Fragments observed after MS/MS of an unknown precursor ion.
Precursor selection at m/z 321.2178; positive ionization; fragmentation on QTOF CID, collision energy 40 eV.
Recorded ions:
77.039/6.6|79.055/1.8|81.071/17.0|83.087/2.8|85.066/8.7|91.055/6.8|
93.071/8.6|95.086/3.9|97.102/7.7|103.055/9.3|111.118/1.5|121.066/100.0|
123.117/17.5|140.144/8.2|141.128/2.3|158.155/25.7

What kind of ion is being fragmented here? [M+H]+
Top-ranked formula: C18H28N2O3
Propose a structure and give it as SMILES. CC(NC(=O)NCC1CCOC1C(C)(C)C)c1cccc(O)c1
